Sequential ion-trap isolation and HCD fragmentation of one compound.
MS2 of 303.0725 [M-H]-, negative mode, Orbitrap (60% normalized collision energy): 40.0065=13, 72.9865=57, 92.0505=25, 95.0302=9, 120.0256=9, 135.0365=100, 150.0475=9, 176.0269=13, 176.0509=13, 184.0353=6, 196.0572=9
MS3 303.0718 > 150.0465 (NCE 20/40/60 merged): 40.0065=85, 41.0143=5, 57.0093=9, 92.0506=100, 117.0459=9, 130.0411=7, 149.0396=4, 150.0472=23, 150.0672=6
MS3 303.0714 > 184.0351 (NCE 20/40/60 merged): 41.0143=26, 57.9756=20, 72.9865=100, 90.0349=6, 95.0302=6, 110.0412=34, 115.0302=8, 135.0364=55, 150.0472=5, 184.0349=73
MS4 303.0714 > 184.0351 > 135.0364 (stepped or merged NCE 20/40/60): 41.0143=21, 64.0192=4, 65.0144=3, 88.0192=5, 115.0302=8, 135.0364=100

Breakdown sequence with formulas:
C14H12FN4OS- -(C7H5NO)-> C7H7FN3S- -(H3NS)-> C7H4FN2-
FORMULA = C14H13FN4OS
SMILES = c1ccccc1NC(=O)NNC(=S)Nc1ccc(F)cc1
NAME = 2-{[(4-fluorophenyl)amino]carbonothioyl}-N-phenylhydrazinecarboxamide
